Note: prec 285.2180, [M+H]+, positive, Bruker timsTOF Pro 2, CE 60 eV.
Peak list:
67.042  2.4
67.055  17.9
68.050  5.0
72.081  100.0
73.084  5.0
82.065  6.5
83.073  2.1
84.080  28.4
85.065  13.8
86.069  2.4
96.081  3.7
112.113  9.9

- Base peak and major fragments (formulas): 112.113 C7H14N+; 85.065 C5H9O+; 84.080 C5H10N+; 72.081 C4H10N+; 67.055 C5H7+
- Elemental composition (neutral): C15H28N2O3
- Functional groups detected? amide, tertiary amine, pyrrolidine
- Deduced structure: CCN(C)CC1CCN(C(=O)COCC2CCCO2)C1
